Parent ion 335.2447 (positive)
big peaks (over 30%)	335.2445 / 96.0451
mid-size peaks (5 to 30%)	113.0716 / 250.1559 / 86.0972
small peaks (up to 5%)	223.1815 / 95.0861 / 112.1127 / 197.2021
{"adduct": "[M+H]+", "candidate_formulas": "C11H30N10S (-0.4 ppm), C18H30N4O2 (+1.6 ppm), C15H34N4O2S (-8.4 ppm); 14 CHNOPSFCl formulas within 10 ppm", "formula": "C18H30N4O2", "rdbe": "6", "smiles": "Cc1ocnc1CNC(=O)NCC1(N2CCCCC2)CCCCC1", "instrument": "Bruker timsTOF Pro 2", "collision_energy": "stepped 20/40/60 eV", "ccs": "179.2"}
